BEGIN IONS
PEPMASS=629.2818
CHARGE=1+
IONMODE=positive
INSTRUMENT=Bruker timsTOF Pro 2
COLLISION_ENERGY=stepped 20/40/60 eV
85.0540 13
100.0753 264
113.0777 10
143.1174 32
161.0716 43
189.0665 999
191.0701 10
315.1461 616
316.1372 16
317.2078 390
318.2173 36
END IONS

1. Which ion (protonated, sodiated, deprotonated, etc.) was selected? [2M+H]+
2. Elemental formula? C16H18N4O3
3. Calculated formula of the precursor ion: C32H37N8O6+
4. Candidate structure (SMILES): [nH]1c(=O)n(CC)c2cc(C(=O)N3CC(=O)N(C)C4CC43)ccc12
